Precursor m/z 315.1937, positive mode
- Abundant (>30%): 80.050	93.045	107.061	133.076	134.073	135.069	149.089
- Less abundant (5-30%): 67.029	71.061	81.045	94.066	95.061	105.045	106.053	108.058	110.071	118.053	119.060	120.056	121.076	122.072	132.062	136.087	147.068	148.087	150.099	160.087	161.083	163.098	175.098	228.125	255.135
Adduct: [M+H]+
Neutral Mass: 314.1855
Formula: C16H22N6O
Groups: morpholine, pyrazole, pyrimidine
Smiles: Cn1cc(C2(C)CN(c3cc(NC4CC4)ncn3)CCO2)cn1
Instrument: Bruker timsTOF Pro 2
Collision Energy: 60 eV
Ccs: 178.9
